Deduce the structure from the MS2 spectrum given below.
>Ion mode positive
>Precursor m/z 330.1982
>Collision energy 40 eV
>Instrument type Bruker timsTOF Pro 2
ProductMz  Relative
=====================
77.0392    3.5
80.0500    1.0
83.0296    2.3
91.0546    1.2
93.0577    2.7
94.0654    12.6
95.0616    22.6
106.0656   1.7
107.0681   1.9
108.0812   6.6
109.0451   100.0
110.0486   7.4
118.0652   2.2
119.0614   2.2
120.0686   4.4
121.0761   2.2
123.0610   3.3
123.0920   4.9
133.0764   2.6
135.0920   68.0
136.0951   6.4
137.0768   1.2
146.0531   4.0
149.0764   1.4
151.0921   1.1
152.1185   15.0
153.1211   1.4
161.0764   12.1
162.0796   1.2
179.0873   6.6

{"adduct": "[M+H]+", "neutral_mass": "329.1903", "precursor_ion": "C19H25FN3O+", "fragments": "152.1185 C8H14N3+, 135.0920 C8H11N2+, 109.0451 C7H6F+", "diagnostic_ions": "109.0451 = fluorobenzyl", "formula": "C19H24FN3O", "rdbe": "9", "groups": "amide, benzene ring, pyrazole, aryl fluoride", "smiles": "CC(CC(=O)N1CC(Cc2cnn(C)c2)C1)Cc1cccc(F)c1"}
